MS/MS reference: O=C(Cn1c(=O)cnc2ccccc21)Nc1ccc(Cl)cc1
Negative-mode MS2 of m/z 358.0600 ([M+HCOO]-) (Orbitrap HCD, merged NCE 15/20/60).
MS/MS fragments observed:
# over 30%
131.0607 [C8H7N2-],312.0551
# 5 to 30%
145.0401 [C8H5N2O-],159.0560 [C9H7N2O-]
# up to 5%
92.0500 [C6H6N-],117.0454 [C7H5N2-],129.0451 [C8H5N2-],147.0556 [C8H7N2O-]
